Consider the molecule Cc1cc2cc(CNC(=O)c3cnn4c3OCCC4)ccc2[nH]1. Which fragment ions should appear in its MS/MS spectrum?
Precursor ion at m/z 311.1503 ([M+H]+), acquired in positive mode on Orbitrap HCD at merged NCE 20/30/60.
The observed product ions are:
Mz <- c(123.0190, 143.0732, 144.0808, 151.0502, 168.0768, 223.0247, 224.0277)
int <- c(49, 37, 999, 127, 67, 31, 60)
ann <- c("C5H3N2O2+", "C10H9N+", "C10H10N+", "C7H7N2O2+", "C7H10N3O2+", NA, NA)
